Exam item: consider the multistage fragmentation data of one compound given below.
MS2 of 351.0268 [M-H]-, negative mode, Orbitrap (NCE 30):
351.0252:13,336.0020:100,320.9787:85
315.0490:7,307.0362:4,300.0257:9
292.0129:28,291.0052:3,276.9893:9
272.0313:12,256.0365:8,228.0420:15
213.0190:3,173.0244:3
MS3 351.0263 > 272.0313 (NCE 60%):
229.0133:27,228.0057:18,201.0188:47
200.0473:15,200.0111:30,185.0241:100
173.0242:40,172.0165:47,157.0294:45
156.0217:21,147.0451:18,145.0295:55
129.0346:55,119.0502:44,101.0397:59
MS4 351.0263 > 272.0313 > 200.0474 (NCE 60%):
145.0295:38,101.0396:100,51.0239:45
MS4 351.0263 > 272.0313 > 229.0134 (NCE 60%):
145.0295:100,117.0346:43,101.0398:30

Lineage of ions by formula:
C16H12ClO7- -(C2H4ClO)-> C14H8O6- -(C2O3)-> C12H8O3-
C16H12ClO7- -(C2H4ClO)-> C14H8O6- -(C2H3O)-> C12H5O5-
Suggest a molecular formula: C16H13ClO7
Compound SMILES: COC1=C(Cl)C(C)(O)c2c(oc(=O)c3c(O)cc(OC)cc23)C1=O
Common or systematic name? (1R)-2-chloro-1,7-dihydroxy-3,9-dimethoxy-1-methylbenzo[c]chromene-4,6-dione
Producer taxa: Rhizopycnis vagum
